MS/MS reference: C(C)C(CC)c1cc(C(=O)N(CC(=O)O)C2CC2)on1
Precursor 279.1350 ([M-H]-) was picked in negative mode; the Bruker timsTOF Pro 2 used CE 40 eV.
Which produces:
(81.022, 5)
(94.030, 5)
(107.038, 28)
(108.046, 3)
(109.053, 4)
(122.061, 100)
(135.021, 3)
(135.032, 4)
(136.041, 7)
(150.056, 10)
(150.093, 2)
(151.100, 9)
(152.108, 7)
CCS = 169.4
